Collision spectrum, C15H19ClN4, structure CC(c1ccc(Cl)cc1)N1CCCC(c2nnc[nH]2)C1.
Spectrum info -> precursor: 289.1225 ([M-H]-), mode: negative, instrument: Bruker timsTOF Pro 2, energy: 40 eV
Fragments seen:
(94.041, 100)  (106.028, 6)  (136.087, 9)  (149.084, 13)  (151.097, 9)  (177.114, 19)  (231.042, 5)  (289.124, 19)
